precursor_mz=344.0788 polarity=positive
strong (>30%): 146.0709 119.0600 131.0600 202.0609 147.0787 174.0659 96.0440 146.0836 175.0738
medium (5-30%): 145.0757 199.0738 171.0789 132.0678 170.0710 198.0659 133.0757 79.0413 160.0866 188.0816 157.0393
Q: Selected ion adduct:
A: [M+H]+
Q: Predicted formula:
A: C17H14ClN3O3
Q: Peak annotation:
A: 146.0709 C8H8N3+, 131.0600 C8H7N2+, 119.0600 C7H7N2+
Q: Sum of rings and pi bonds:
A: 12
Q: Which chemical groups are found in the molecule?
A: amide, benzene ring, pyridine, pyrimidine, aryl chloride
Q: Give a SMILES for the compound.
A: c1(=O)c(NC(=O)COc2ccc(Cl)cc2)c(C)nc2ccccn12
Q: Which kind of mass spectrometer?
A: Orbitrap ID-X
Q: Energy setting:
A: NCE 60%
